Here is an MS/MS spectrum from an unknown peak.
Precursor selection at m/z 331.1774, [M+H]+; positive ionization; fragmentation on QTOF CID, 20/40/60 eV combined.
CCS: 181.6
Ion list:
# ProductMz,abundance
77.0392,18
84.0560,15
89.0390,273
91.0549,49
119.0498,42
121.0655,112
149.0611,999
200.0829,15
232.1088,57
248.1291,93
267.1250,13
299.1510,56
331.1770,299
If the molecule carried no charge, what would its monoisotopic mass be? 330.1692. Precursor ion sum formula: C17H23N4O3+. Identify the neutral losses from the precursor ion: CH4O (methanol) to 299.1510. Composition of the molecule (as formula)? C17H22N4O3. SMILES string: C1C(OC)CN(C(=O)c2cccc(COC)c2)C1c1nncn1C.
